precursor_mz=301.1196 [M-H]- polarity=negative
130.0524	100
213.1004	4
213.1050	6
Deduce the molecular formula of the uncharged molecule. C16H18N2O4
Please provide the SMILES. Cc1cccc2[nH]cc(CC(=O)N3CCOC(C(=O)O)C3)c12
Instrument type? Bruker timsTOF Pro 2
Collision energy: 40 eV
CCS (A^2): 176.2
